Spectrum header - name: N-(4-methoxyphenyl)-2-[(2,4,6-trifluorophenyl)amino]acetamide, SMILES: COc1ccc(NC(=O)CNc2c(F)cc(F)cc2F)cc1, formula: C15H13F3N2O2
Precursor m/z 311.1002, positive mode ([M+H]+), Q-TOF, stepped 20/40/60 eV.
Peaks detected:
125.016 : 7
137.075 : 12
160.037 : 95 [C7H5F3N+]
160.049 : 100
232.050 : 2
255.068 : 5 [C15H10FNO2+]
Collision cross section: 247.1
